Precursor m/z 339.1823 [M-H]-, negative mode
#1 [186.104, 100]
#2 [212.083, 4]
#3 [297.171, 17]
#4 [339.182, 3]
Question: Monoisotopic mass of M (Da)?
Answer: 340.1899
Question: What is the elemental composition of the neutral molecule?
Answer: C19H24N4O2
Question: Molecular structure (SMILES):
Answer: CC(=O)N1CCC(C(=O)Nc2cc(-c3cc(C)cc(C)c3)n[nH]2)CC1
Question: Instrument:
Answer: Bruker timsTOF Pro 2
Question: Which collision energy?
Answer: 40 eV
Question: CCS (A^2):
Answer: 208.4
